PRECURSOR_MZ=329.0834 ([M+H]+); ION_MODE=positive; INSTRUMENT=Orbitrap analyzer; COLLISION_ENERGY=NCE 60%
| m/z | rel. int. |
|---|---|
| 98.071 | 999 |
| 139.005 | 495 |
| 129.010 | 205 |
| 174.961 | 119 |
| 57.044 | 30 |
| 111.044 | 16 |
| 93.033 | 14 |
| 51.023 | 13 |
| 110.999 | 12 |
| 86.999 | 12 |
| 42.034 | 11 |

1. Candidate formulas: C13H17ClN4O2S (+0.1 ppm), C19H17FS2 (+1.7 ppm), C8H12ClF3N8O (-4.1 ppm), C7H17F4N4O2PS (+4.7 ppm), C11H22ClN2O3PS (-4.9 ppm); 49 CHNOPSFCl formulas within 5 ppm
2. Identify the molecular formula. C13H17ClN4O2S
3. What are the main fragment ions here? 174.961 C6H4ClO2S+; 98.071 C4H8N3+
4. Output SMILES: Cc1nc(C)n(C(C)CNS(=O)(=O)c2ccc(Cl)cc2)n1
5. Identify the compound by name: 4-Chloro-N-[2-(3,5-dimethyl-[1,2,4]triazol-1-yl)-propyl]-benzenesulfonamide
